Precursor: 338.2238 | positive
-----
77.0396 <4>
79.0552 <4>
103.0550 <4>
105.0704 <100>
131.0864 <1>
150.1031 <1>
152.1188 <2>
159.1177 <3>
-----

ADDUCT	[M+H]+
CANDIDATE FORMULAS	C11H28FN9S (-2.1 ppm), C21H27N3O (+3.3 ppm), C11H25F2N9O (+4.5 ppm), C18H31N3OS (-6.7 ppm), C16H27F4N3 (+7.2 ppm); 16 CHNOPSFCl formulas within 10 ppm
FORMULA	C21H27N3O
FRAGMENTS	105.0704 C8H9+, 103.0550 C8H7+, 79.0552 C6H7+, 77.0396 C6H5+
DIAGNOSTIC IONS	77.0396 = phenyl
GROUPS	amide, benzene ring, piperidine, pyrazole
SMILES	Cc1cccc(C2(C(=O)N3CCC(c4ccn[nH]4)CC3)CCCC2)c1
INSTRUMENT	Bruker timsTOF Pro 2
COLLISION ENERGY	60 eV
CCS	180.4
